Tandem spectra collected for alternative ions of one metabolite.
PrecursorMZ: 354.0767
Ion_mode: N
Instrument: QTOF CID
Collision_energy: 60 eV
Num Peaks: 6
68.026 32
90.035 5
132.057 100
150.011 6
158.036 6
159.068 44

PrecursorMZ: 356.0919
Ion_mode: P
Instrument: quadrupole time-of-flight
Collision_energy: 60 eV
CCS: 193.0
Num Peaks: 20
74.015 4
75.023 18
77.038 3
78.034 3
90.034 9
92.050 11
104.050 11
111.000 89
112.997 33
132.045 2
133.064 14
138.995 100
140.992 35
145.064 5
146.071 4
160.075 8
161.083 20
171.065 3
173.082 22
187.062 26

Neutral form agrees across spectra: 355.0840 from 354.0767 as [M-H]-, 355.0846 from 356.0919 as [M+H]+.
Formula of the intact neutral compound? C17H14ClN5O2
What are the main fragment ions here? from the [M-H]- precursor, 159.068 C8H7N4-; 150.011 C8H5ClN-; 90.035 C6H4N-; 68.026 C2H2N3-
SMILES: O=C(CNC(=O)c1ccccc1Cl)Nc1cccc(-n2cnnc2)c1
Known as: 2-[(2-chlorophenyl)formamido]-N-[3-(4H-1,2,4-triazol-4-yl)phenyl]acetamide
